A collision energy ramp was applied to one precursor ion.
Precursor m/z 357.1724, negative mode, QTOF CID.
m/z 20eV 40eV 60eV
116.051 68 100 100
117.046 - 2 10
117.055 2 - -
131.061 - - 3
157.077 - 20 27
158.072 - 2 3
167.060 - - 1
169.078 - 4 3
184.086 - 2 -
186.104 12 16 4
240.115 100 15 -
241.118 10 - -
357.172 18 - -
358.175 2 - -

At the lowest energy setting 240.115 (C14H14N3O-) is the base peak; at the highest, 116.051 (C8H6N-) is.
1. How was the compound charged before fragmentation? [M-H]-
2. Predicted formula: C22H22N4O
3. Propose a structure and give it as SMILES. O=C(CCn1ccc2ccccc21)N1CCCC1c1nc2ccccc2[nH]1
4. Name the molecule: 1-[2-(1H-1,3-benzodiazol-2-yl)pyrrolidin-1-yl]-3-(1H-indol-1-yl)propan-1-one
